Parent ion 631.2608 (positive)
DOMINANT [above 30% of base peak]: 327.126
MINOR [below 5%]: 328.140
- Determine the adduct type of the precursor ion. [2M+Na]+
- Which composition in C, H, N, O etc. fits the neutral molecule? C15H20N4OS
- Peak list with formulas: 327.126 C15H20N4NaOS+
- Which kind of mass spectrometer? Bruker timsTOF Pro 2
- Which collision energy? 40 eV
- CCS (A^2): 260.9
